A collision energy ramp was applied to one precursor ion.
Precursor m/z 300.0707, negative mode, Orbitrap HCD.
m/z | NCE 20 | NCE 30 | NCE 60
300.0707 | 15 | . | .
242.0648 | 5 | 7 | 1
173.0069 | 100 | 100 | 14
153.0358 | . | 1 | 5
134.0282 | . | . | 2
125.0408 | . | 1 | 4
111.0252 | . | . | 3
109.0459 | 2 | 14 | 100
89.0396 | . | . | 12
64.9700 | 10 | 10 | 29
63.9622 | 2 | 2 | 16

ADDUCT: [M-H]-
FRAGMENTS: 109.0459 C7H6F-, 89.0396 C7H5-, 64.9700 HO2S-, 63.9622 O2S-
FORMULA: C13H16FNO4S
NAME: 2-[N-(cyclopropylmethyl)-5-fluoro-2-methylbenzenesulfonamido]acetic acid
SMILES: Cc1ccc(F)cc1S(=O)(=O)N(CC(=O)O)CC1CC1
